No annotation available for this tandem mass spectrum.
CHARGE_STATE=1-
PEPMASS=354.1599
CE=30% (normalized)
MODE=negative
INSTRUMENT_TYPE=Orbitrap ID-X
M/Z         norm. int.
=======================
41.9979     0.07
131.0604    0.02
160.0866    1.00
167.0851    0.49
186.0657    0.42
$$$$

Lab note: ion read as [M-H]-, so M = 354.1599 + 1.0073 = 355.1672 Da.
Tolerance 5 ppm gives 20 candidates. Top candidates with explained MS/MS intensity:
C15H25N5O3S -1.8 ppm, 100%
C13H19F2N9O -2.5 ppm, 100%
C23H21N3O -3.6 ppm, 100%
Result: C23H21N3O (-3.6 ppm, RDBE 15). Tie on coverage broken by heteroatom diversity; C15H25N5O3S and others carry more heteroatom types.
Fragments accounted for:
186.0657 C10H8N3O-, loss of C13H12
167.0851 C13H11-, loss of C10H9N3O
160.0866 C9H10N3-, loss of C14H10O
41.9979 CNO-, loss of C22H20N2; cyanate
Give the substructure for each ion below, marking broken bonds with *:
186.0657 *C(=O)NCCc1nc2ccccc2[nH]1
167.0851 *C(c1ccccc1)c1ccccc1
160.0866 *NCCc1nc2ccccc2[nH]1
Hence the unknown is c12ccccc1nc(CCNC(=O)C(c1ccccc1)c1ccccc1)[nH]2, corresponding to C23H21N3O.
Caveat: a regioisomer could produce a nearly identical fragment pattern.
